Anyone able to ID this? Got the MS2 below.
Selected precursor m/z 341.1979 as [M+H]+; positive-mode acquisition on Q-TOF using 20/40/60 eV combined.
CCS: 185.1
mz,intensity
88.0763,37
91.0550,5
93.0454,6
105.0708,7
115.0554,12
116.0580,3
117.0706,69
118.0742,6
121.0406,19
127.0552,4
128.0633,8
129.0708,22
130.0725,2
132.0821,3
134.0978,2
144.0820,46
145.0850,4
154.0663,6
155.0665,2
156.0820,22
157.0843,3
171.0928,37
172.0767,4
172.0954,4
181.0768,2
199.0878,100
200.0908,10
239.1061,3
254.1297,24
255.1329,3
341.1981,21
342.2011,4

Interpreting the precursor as [M+H]+ gives M = 341.1979 - 1.0073, i.e. 340.1906 Da.
A 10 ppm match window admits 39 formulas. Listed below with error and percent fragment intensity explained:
C19H24N4O2 +2.1 ppm, 94%
C9H22F2N10O2 +3.2 ppm, 65%
C12H21FN10O +6.6 ppm, 71%
C15H20N10 +9.9 ppm, 79%
m/z 121.0406: C6H5N2O+ (C19H24N4O2); unassigned (C15H20N10).
Top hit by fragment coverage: C19H24N4O2 [+2.1 ppm, RDBE 10]
Taking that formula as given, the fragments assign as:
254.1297 C15H16N3O+, loss of morpholine (C4H9NO)
171.0928 C11H11N2+, loss of C8H14N2O2
156.0820 C11H10N+, loss of C8H15N3O2
144.0820 C10H10N+, loss of C9H15N3O2
129.0708 C10H9+, loss of C9H16N4O2
121.0406 C6H5N2O+, loss of C13H20N2O
117.0706 C9H9+, loss of C10H16N4O2
115.0554 C9H7+, loss of C10H18N4O2
88.0763 C4H10NO+, loss of C15H15N3O
Fragmentation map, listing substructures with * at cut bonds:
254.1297 *C(CNc1oc(CC)nc1C#N)c1ccc(C)cc1
121.0406 *c1oc(CC)nc1C#N
117.0706 *CC(*)c1ccc(C)cc1
115.0554 *CC(*)c1ccc(C)cc1
Confirmed: CCc1nc(C#N)c(NCC(c2ccc(C)cc2)N2CCOCC2)o1 (C19H24N4O2).
